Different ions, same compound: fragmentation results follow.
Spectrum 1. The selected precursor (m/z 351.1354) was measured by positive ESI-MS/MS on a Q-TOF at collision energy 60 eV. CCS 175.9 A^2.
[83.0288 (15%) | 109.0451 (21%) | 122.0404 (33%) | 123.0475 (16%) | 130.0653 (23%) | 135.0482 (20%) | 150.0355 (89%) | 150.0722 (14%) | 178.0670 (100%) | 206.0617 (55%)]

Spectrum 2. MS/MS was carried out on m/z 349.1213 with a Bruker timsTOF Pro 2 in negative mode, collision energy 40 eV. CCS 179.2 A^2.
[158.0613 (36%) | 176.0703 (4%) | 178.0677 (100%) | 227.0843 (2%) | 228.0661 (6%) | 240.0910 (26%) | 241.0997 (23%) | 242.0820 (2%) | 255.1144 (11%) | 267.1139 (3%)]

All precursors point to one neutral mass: 350.1281 from 351.1354 as [M+H]+; 350.1286 from 349.1213 as [M-H]-.
Question: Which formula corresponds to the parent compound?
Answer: C17H19FN2O5
Question: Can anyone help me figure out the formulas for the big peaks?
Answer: from the [M-H]- precursor, 255.1144 C15H15N2O2-, 241.0997 C11H14FN2O3-, 228.0661 C13H10NO3-, 178.0677 C10H9FNO-, 158.0613 C10H8NO-
Question: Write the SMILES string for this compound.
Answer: O=C(O)CC1CN(C(=O)c2cc(N3CCCC3=O)ccc2F)CCO1
Question: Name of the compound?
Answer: 2-{4-[2-fluoro-5-(2-oxopyrrolidin-1-yl)benzoyl]morpholin-2-yl}acetic acid
